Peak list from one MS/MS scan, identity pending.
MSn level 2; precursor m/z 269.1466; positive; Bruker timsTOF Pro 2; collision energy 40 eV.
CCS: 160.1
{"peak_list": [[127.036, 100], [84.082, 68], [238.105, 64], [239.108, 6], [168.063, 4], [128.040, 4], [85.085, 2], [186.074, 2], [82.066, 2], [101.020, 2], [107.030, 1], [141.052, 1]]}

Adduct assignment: [M+H]+. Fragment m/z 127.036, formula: C7H5F2+. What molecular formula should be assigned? C14H18F2N2O. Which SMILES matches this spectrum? CNCC1CCCN1C(=O)Cc1cc(F)ccc1F.
